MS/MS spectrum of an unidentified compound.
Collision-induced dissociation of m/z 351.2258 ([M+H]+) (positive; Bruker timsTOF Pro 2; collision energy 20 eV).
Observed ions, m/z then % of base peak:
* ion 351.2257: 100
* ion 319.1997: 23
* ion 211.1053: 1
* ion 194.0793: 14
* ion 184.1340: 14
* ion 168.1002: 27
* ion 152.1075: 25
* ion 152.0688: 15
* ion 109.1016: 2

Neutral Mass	350.2181
Precursor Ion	C17H30F3N2O2+
Fragments	319.1997 C16H26F3N2O+; 194.0793 C8H11F3NO+; 184.1340 C10H18NO2+; 168.1002 C7H13F3N+; 152.1075 C9H14NO+; 152.0688 C6H9F3N+
Neutral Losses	CH4O (methanol) to 319.1997
Formula	C17H29F3N2O2
Rdbe	3
Groups	methoxy, urea, pyrrolidine, trifluoromethyl
Smiles	CC1(C)C(C(F)(F)F)CCN1C(=O)NCC1(CCOC)CCCC1
